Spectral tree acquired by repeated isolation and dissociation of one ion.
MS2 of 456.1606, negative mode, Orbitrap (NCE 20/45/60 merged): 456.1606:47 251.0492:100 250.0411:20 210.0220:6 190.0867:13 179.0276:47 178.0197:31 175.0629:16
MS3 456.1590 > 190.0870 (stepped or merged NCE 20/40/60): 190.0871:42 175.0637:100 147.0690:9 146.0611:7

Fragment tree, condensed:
C23H26N3O5S- -(C12H14N2O3S)-> C11H12NO2-
- What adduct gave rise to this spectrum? [M-H]-
- what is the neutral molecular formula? C23H27N3O5S
- SMILES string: c1(CN2CCc3cc(OC)c(OC)cc3C2C)nc2sc(C(=O)OCC)c(C)c2c(=O)[nH]1
